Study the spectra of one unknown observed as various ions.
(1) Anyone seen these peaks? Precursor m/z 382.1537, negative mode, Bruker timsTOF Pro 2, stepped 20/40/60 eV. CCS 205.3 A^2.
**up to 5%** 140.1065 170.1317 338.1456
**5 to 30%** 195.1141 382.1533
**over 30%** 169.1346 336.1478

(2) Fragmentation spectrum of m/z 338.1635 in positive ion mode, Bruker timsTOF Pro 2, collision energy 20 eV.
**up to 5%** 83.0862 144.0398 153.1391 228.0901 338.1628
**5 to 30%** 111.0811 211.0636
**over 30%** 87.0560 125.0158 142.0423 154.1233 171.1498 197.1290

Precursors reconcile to 337.1555 from 382.1537 as [M+HCOO]-, 337.1562 from 338.1635 as [M+H]+.
Which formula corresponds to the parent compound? C17H24ClN3O2. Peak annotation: from the [M+HCOO]- precursor, 336.1478 C17H23ClN3O2-; 195.1141 C10H15N2O2-; 169.1346 C9H17N2O-. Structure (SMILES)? C(=O)(NCCNC(=O)CC1CCCC1)NCc1ccccc1Cl.
